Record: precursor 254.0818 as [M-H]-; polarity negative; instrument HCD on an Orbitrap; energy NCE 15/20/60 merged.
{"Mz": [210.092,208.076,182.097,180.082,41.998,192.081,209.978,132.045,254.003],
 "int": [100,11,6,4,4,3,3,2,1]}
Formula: C15H13NO3
Smiles: Nc1c(CC(=O)O)cccc1C(=O)c1ccccc1
Name: Amfenac
